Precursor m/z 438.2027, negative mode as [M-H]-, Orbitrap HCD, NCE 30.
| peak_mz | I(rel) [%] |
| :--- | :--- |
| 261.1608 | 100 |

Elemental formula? C24H29N3O5
What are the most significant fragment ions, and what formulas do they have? 261.1608 C15H21N2O2-
Structure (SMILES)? c1c(NC(=O)N2CCCC(C)(C(=O)NCc3cccc(OC)c3)C2)ccc2c1OCCO2
Compound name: N1-(2,3-DIHYDRO-1,4-BENZODIOXIN-6-YL)-N3-[(3-METHOXYPHENYL)METHYL]-3-METHYLPIPERIDINE-1,3-DICARBOXAMIDE
